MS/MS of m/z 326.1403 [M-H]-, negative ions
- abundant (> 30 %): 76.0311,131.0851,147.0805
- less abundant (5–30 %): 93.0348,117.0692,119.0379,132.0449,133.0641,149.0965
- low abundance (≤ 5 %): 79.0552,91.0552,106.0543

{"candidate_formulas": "C19H21NO4 (+1.6 ppm), C10H26N5O3PS (-5.6 ppm), C12H26FN3O2S2 (+7.7 ppm), C16H25NO4S (-8.7 ppm); 39 CHNOPSFCl formulas within 10 ppm", "formula": "C19H21NO4", "fragments": "147.0805 C10H11O-; 131.0851 C10H11-; 119.0379 C7H5NO-; 93.0348 C6H5O-; 76.0311 C6H4-", "smiles": "COc1ccc(C(C)(C)CNC(=O)c2ccc(C(=O)O)cc2)cc1", "instrument": "Bruker timsTOF Pro 2", "collision_energy": "60 eV", "ccs": "191.9"}
